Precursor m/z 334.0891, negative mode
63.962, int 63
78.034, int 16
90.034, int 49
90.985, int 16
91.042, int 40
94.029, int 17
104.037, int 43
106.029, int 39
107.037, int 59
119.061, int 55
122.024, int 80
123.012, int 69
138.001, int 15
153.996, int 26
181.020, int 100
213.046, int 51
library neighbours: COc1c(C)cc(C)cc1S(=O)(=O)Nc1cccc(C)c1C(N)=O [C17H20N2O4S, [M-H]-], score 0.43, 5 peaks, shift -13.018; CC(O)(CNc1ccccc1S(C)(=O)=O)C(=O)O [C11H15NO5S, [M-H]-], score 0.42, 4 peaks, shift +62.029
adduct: [M-H]-
neutral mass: 335.0973
formula: C12H21N3O4S2
smiles: CN=S(=O)(c1ccc(NS(=O)(=O)CCOC)cc1)N(C)C
instrument: Orbitrap ID-X
collision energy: NCE 60%
